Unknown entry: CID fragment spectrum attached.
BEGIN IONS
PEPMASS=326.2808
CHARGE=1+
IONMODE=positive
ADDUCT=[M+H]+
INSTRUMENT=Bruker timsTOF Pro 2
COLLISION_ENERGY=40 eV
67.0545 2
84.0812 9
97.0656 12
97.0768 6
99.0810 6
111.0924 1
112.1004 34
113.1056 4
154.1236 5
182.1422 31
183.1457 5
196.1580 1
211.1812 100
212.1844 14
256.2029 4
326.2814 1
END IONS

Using [M+H]+, the arithmetic 326.2808 - 1.0073 gives 325.2735 Da for M.
How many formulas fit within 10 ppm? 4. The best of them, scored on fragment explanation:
C18H35N3O2 +1.8 ppm, 90%
C11H32FN9O +6.6 ppm, 58%
C13H33F2N7 -9.3 ppm, 0%
C16H34F3N3 +9.3 ppm, 2%
Most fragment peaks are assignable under C18H35N3O2, so it is kept (+1.8 ppm, RDBE 3).
Can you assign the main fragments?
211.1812 C12H23N2O+, loss of C6H13NO
182.1422 C10H18N2O+, loss of C8H18NO
112.1004 C6H12N2+, loss of C12H24NO2
99.0810 C6H11O+, loss of C12H25N3O
97.0768 C5H9N2+, loss of C13H27NO2
97.0656 C6H9O+, loss of C12H27N3O
84.0812 C5H10N+, loss of C13H26N2O2
Parts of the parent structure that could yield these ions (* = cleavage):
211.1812 *C(C)N1CCN(CC2CCOCC2)CC1
182.1422 *N1CCN(CC2CCOCC2)CC1
112.1004 *C(C)N1CCN(*)CC1
99.0810 *CC1CCOCC1
What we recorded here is N-(2-methylbutan-2-yl)-2-{4-[(oxan-4-yl)methyl]piperazin-1-yl}propanamide, with formula C18H35N3O2 and SMILES CCC(C)(C)NC(=O)C(C)N1CCN(CC2CCOCC2)CC1.
